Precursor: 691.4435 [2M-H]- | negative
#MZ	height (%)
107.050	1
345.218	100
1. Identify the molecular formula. C20H30N2O3
2. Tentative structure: O=C(Cc1cccc(O)c1)NCC1(CN2CCOCC2)CCCCC1
3. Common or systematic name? 2-(3-hydroxyphenyl)-N-({1-[(morpholin-4-yl)methyl]cyclohexyl}methyl)acetamide
4. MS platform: Bruker timsTOF Pro 2
5. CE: 40 eV
6. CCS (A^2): 265.1
